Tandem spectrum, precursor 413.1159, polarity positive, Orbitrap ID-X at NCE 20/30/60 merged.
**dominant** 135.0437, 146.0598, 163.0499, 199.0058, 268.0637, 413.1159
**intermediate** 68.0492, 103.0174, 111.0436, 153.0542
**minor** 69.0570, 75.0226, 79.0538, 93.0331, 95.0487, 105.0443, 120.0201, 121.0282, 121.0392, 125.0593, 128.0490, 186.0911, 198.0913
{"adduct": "[M+H]+", "neutral_mass": "412.1093", "precursor_ion": "C21H21N2O5S+", "fragments": "268.0637 C12H14NO4S+, 199.0058 C8H7O4S+, 146.0598 C9H8NO+", "formula": "C21H20N2O5S", "rdbe": "13", "groups": "ester, methoxy, sulfonamide, benzene ring, pyridine, pyrrolidine", "smiles": "COC(=O)c1ccc(S(=O)(=O)N2CCC(Oc3ccc4ccccc4n3)C2)cc1"}
